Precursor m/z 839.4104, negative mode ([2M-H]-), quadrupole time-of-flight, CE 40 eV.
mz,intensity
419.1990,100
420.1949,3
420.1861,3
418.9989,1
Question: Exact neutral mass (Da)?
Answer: 420.2083
Question: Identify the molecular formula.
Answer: C22H32N2O4S
